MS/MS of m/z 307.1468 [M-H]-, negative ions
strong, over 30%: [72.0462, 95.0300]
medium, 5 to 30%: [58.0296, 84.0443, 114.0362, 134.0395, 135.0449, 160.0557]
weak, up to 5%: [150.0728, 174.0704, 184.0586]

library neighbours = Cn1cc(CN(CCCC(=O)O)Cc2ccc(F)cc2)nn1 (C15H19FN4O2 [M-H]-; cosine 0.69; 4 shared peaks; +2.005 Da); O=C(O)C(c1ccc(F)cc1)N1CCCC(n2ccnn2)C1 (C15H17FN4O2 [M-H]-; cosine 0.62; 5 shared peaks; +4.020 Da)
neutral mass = 308.1536
candidate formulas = C18H25ClO2 (-0.8 ppm), C16H21FN2O3 (+1.5 ppm), C11H22ClFN6O (+4.3 ppm); 26 CHNOPSFCl formulas within 10 ppm
formula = C16H21FN2O3
fragments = 160.0557 C10H7FN-; 135.0449 C8H7O2-; 134.0395 C8H5FN-; 95.0300 C6H4F-; 72.0462 C3H6NO-
smiles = CN(CCC(=O)O)C(=O)C1CCCN1Cc1ccc(F)cc1
instrument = Bruker timsTOF Pro 2
collision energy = 60 eV
ccs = 174.8
